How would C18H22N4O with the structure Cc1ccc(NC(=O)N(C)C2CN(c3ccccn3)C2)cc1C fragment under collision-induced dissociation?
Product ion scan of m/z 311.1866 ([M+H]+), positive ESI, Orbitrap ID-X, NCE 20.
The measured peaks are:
133.0758 | 19; 141.0696 | 3; 160.1119 | 3; 164.1180 | 29; 190.0974 | 2; 217.1335 | 6; 311.1862 | 100
